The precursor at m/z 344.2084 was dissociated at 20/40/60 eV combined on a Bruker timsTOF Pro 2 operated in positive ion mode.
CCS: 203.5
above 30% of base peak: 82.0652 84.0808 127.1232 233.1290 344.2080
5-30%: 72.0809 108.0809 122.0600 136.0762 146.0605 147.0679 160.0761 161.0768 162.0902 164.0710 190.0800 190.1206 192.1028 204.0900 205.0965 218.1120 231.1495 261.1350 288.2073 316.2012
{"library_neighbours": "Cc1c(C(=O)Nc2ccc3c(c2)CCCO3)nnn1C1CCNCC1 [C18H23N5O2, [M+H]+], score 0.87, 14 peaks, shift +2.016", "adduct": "[M+H]+", "candidate_formulas": "C18H25N5O2 (+0.9 ppm), C12H31Cl2N7 (-2.0 ppm), C10H29N7O4S (+2.8 ppm), C12H30ClN5O4 (+7.3 ppm); 28 CHNOPSFCl formulas within 10 ppm", "formula": "C18H25N5O2", "precursor_ion": "C18H26N5O2+", "fragments": "164.0710 C9H10NO2+, 162.0902 C10H12NO+, 147.0679 C7H7N4+, 84.0808 C5H10N+, 82.0652 C5H8N+", "diagnostic_ions": "84.0808 = tetrahydropyridinium (piperidine type)", "rdbe": "9", "smiles": "CCOc1ccc(NC(=O)c2nnn(C3CCNCC3)c2C)cc1C", "name": "N-(4-ethoxy-3-methylphenyl)-5-methyl-1-(piperidin-4-yl)-1H-1,2,3-triazole-4-carboxamide"}
